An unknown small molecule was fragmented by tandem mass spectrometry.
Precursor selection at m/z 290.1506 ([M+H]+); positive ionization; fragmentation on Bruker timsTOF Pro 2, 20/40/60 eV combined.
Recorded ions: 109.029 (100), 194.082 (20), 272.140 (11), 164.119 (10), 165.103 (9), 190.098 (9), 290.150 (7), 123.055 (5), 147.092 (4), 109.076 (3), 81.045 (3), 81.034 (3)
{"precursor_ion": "C15H20N3O3+", "fragments": "272.140 C15H18N3O2+; 194.082 C10H12NO3+; 109.029 C6H5O2+", "neutral_losses": "H2O (water) to 272.140", "formula": "C15H19N3O3", "smiles": "CCn1cc(C2OCCC2NC(=O)c2occc2C)cn1"}
